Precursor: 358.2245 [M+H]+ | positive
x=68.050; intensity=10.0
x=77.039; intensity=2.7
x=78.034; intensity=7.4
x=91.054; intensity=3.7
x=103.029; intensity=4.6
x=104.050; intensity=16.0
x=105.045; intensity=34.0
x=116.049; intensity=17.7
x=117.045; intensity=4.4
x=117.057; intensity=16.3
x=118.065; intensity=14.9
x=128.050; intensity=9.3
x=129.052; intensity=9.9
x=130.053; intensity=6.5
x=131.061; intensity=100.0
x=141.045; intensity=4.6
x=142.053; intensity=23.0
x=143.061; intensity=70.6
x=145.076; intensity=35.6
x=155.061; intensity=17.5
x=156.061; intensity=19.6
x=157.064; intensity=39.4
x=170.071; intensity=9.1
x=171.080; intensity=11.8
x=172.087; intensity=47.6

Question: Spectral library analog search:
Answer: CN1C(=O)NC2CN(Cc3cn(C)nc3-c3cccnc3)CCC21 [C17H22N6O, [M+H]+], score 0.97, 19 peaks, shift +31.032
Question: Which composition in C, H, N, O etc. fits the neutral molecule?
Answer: C19H27N5O2
Question: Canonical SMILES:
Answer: CN(C)C(=O)CC1(O)CCCN(Cc2cn(C)nc2-c2cccnc2)C1
Question: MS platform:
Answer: Bruker timsTOF Pro 2
Question: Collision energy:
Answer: 60 eV
Question: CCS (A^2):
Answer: 183.1
